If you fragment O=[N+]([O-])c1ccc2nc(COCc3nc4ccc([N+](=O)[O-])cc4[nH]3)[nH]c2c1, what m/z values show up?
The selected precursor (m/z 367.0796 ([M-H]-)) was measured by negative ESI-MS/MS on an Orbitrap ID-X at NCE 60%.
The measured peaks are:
    (104.0375, 3)
    (130.0531, 4)
    (132.0325, 15)
    (145.0405, 3)
    (146.0481, 29)
    (160.0275, 6)
    (162.0304, 100)
    (176.0460, 17)
    (190.0252, 14)
    (192.0408, 31)
